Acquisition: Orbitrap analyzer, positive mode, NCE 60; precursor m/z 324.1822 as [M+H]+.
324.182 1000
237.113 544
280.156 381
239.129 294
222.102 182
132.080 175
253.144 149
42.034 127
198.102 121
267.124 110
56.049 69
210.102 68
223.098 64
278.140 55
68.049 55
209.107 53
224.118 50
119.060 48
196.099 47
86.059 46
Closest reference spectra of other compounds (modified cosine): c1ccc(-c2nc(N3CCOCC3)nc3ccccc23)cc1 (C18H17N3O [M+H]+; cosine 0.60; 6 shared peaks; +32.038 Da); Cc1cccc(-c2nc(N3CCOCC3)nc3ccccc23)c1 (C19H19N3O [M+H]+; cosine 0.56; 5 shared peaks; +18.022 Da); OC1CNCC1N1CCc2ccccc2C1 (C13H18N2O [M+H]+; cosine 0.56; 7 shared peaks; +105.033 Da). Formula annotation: C18H21N5O. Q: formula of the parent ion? C18H22N5O+. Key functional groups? benzene ring, morpholine, pyrazole. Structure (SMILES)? Cc1ccc(-n2nc3c(N4CCOCC4)nnc(C)c3c2C)cc1.
